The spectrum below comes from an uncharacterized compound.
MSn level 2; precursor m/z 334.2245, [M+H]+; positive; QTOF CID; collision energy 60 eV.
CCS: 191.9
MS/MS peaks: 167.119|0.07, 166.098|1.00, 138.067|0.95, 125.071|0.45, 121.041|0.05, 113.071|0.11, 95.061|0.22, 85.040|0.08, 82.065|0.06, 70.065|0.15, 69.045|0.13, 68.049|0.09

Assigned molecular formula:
C17H27N5O2
Suggested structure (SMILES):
CCn1nc(C)c(NC(=O)C(=O)NC2CCN(CC3CC3)C2)c1C
